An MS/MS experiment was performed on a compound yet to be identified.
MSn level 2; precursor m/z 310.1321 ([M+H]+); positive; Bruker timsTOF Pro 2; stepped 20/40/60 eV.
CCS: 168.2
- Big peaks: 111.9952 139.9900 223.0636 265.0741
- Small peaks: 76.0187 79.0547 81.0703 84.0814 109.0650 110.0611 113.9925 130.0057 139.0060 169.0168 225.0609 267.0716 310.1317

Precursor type [M+H]+; M(neutral) = 310.1321 - 1.0073 = 309.1248 Da.
Mass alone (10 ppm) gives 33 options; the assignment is C15H20ClN3O2, error +1.4 ppm, RDBE 7.
Fragment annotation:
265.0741 C13H14ClN2O2+, loss of dimethylamine or ethylamine (C2H7N)
223.0636 C11H12ClN2O+, loss of C4H9NO
139.9900 C6H3ClNO+, loss of C9H18N2O
111.9952 C5H3ClN+, loss of C10H18N2O2
81.0703 C6H9+, loss of C9H12ClN3O2
76.0187 C5H2N+, loss of C10H19ClN2O2
Record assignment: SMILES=CCNC(=O)CC1CCCCN1C(=O)c1ncccc1Cl; formula=C15H20ClN3O2
